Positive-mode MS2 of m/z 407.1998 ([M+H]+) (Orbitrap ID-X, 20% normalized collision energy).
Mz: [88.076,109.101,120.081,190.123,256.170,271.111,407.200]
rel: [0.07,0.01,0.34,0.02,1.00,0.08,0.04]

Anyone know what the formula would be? C21H30N2O4S
Precursor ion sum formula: C21H31N2O4S+
Product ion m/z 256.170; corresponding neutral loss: C4H9NO3S
Propose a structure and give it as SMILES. O=C(CC1CC2CCC1C2)NCc1ccccc1CS(=O)(=O)N1CCOCC1
